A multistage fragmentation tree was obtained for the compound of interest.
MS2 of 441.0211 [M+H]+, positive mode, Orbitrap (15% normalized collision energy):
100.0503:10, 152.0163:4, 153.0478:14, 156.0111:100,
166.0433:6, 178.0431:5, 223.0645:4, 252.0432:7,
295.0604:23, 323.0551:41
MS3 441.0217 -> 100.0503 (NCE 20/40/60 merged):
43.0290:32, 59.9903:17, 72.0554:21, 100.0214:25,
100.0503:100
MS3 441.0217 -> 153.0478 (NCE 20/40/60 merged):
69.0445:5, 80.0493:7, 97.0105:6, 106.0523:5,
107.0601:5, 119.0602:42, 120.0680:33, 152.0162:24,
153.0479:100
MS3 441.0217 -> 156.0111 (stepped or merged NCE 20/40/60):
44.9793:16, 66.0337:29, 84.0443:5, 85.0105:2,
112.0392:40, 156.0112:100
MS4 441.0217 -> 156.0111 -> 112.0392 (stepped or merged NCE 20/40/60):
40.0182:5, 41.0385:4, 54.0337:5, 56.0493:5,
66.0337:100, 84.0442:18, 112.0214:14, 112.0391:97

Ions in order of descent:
C13H13N8O4S3+ -(C7H7N7O2S2)-> C6H6NO2S+ -(CS)-> C5H6NO2+
- Give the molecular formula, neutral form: C13H12N8O4S3
- Structural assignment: O=C(Cn1cnnn1)NC1C(=O)N2C(C(=O)O)=C(CSc3nncs3)CSC12
- Name: Ceftezole
